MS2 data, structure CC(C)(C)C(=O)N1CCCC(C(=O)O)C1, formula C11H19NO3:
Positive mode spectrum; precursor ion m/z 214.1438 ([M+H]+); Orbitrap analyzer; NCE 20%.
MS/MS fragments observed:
over 30% at m/z 57.0698 [C4H9+], 112.0756 [C6H10NO+], 214.1438 [C11H20NO3+].
5 to 30% at m/z 84.0807 [C5H10N+], 130.0862 [C6H12NO2+], 196.1332 [C11H18NO2+].
up to 5% at m/z 168.1383 [C10H18NO+].
